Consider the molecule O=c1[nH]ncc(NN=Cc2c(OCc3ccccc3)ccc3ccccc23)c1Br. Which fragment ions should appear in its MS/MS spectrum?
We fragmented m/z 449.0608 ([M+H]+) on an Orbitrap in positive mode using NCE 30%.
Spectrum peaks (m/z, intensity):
91.0542 49 C7H7+
132.9397 3
160.9345 4
169.0517 3
169.0651 10 C12H9O+
170.0601 6 C11H8NO+
171.0680 2 C11H9NO+
188.9532 78 C4H4BrN3O+
189.9611 47 C4H5BrN3O+
214.9565 100 C5H4BrN4O+
260.1066 3 C18H14NO+
279.0879 6 C15H11N4O2+
341.0032 44 C15H10BrN4O+
358.0057 45 C15H11BrN4O2+
449.0606 4 C22H18BrN4O2+
